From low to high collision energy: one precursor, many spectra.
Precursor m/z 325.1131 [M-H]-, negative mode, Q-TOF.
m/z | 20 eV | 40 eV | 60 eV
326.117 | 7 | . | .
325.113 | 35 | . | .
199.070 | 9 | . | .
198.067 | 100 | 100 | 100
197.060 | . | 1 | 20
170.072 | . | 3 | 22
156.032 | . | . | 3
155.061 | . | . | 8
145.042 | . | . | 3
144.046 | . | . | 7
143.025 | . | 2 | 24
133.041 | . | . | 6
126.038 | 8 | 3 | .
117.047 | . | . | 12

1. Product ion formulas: 198.067 C11H8N3O-; 170.072 C10H8N3-
2. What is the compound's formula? C17H18N4OS
3. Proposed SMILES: CCCc1ncc(C(=O)Nc2ccccc2-c2nc(C)c[nH]2)s1
